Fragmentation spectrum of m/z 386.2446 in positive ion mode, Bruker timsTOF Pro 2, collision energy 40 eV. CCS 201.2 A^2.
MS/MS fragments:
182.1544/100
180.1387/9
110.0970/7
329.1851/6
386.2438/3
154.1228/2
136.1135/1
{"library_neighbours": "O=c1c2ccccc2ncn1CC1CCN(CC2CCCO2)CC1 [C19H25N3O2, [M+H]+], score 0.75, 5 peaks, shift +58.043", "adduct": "[M+H]+", "formula": "C22H31N3O3", "fragments": "329.1851 C19H25N2O3+, 182.1544 C11H20NO+, 180.1387 C11H18NO+, 110.0970 C7H12N+", "groups": "amide, tertiary amine, benzene ring, piperidine", "smiles": "O=C(CN1CCCC(CC2CCOC2)C1)Nc1cccc(C(=O)NC2CC2)c1"}
